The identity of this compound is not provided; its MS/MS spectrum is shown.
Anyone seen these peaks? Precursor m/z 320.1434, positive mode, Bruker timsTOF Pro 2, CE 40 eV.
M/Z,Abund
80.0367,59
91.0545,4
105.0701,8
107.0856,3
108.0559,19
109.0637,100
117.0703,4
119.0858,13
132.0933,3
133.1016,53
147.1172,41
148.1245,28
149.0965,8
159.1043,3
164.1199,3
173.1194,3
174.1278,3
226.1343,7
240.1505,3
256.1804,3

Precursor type [M+H]+; M(neutral) = 320.1434 - 1.0073 = 319.1361 Da.
Mass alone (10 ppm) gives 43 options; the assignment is C16H21N3O2S, error +2.1 ppm, RDBE 8.
Assign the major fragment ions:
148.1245 C11H16+, loss of C5H6N3O2S
147.1172 C11H15+, loss of C5H7N3O2S
133.1016 C10H13+, loss of C6H9N3O2S
132.0933 C10H12+, loss of C6H10N3O2S
108.0559 C5H6N3+, loss of C11H16O2S
80.0367 C4H4N2+, loss of C12H18NO2S
Pieces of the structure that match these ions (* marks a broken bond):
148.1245 *c1c(C)c(C)c(C)c(C)c1C
147.1172 *c1c(C)c(C)c(C)c(C)c1C
108.0559 *N(C)c1cnccn1
80.0367 *c1cnccn1
Conclusion: N,2,3,4,5,6-hexamethyl-N-(pyrazin-2-yl)benzene-1-sulfonamide, C16H21N3O2S, Cc1c(C)c(C)c(S(=O)(=O)N(C)c2cnccn2)c(C)c1C.
